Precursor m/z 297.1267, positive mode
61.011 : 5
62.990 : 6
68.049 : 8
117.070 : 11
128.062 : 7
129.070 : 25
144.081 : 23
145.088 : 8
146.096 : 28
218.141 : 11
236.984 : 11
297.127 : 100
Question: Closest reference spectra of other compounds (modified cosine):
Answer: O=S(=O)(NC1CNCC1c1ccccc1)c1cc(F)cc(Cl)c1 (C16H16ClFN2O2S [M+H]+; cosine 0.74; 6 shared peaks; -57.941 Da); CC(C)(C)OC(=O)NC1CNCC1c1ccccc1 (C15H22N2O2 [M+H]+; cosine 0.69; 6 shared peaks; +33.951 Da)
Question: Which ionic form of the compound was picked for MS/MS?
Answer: [M+H]+
Question: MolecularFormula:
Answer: C14H20N2O3S
Question: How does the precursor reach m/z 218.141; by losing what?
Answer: CH3O2S
Question: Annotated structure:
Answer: c1(C2CN(C(=O)C(C)S(C)(=O)=O)CC2N)ccccc1
Question: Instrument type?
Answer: Orbitrap ID-X, MSn scans merged into one pseudo-MS2
Question: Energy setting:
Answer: merged NCE 15/20/30/40/60
